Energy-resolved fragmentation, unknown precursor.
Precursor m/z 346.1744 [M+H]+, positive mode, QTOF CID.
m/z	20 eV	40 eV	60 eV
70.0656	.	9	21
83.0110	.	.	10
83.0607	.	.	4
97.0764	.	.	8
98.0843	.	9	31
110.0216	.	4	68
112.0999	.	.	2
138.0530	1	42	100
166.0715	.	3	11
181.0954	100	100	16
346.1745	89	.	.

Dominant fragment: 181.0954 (C7H12F3N2+) at low energy, 138.0530 (C5H7F3N+) at high energy.
1. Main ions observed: 181.0954 C7H12F3N2+; 166.0715 C6H9F3N2+; 138.0530 C5H7F3N+; 110.0216 C3H3F3N+; 98.0843 C5H10N2+; 70.0656 C4H8N+
2. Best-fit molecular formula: C16H22F3N3O2
3. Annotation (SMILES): COc1ccccc1NC(=O)CCN1CCN(CC(F)(F)F)CC1
